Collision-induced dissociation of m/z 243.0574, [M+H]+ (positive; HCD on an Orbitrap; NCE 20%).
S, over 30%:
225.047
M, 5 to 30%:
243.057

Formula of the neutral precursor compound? C10H8F2N2O3. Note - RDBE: 7. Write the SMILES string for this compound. O=C(O)c1cc(N2CCNC2=O)c(F)cc1F. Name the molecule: 2,4-difluoro-5-(2-oxoimidazolidin-1-yl)benzoic acid.
